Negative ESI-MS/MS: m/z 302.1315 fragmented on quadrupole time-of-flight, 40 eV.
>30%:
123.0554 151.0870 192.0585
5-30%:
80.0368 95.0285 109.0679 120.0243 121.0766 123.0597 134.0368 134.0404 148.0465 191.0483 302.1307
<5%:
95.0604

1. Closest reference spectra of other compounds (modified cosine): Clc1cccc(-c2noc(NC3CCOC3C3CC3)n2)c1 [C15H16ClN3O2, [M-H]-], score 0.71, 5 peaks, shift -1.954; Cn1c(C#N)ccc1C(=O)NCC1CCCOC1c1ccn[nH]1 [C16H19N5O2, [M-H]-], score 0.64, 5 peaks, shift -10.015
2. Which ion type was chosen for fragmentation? [M-H]-
3. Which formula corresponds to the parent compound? C16H18FN3O2
4. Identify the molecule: N-(2-cyclopropyloxolan-3-yl)-3-[(4-fluorophenyl)methyl]-1,2,4-oxadiazol-5-amine
5. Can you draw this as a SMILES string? C1COC(C2CC2)C1Nc1nc(Cc2ccc(F)cc2)no1
